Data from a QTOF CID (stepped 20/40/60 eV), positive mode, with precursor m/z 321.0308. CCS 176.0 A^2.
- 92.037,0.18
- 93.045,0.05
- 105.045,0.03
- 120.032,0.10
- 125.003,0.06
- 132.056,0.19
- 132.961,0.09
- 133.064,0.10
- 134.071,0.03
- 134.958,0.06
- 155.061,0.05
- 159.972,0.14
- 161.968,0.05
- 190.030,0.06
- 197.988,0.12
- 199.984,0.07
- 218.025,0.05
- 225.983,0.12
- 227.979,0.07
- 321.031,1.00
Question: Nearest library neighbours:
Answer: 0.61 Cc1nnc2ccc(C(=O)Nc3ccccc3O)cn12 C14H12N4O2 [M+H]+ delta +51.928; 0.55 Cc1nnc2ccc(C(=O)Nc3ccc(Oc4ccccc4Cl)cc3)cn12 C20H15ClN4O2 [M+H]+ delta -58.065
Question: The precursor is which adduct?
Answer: [M+H]+
Question: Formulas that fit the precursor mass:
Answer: C14H10Cl2N4O (+1.1 ppm), C15H7F3N2OS (+1.3 ppm), C10H8N8OS2 (-8.5 ppm); 99 CHNOPSFCl formulas within 10 ppm
Question: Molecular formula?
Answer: C14H10Cl2N4O
Question: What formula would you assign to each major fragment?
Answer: 159.972 C6H4Cl2N+; 132.056 C7H6N3+
Question: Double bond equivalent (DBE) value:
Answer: 11
Question: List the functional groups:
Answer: amide, benzene ring, pyridine, aryl chloride
Question: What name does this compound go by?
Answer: N-(3,4-dichlorophenyl)-3-methyl-[1,2,4]triazolo[4,3-a]pyridine-6-carboxamide
Question: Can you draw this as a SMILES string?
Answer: Cc1nnc2ccc(C(=O)Nc3ccc(Cl)c(Cl)c3)cn12
